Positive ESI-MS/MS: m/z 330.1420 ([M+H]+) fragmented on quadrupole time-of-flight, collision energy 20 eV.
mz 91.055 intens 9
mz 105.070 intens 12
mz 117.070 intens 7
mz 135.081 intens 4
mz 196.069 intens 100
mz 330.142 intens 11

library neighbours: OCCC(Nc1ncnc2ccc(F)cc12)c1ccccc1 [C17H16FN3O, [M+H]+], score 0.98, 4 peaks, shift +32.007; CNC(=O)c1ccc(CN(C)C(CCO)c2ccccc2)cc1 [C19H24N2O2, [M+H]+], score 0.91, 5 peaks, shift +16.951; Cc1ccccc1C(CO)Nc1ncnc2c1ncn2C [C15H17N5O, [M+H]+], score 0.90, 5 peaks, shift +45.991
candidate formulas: C10H19ClF3N7 (+1.4 ppm), C18H17F2N3O (+2.3 ppm), C10H24FN5O2S2 (-2.5 ppm), C8H18F3N9S (-3.3 ppm), C12H22ClF2N3O3 (+9.0 ppm); 45 CHNOPSFCl formulas within 10 ppm
formula: C18H17F2N3O
fragments: 196.069 C9H8F2N3+, 135.081 C9H11O+, 105.070 C8H9+
smiles: CN(c1ncnc2cc(F)c(F)cc12)C(CCO)c1ccccc1
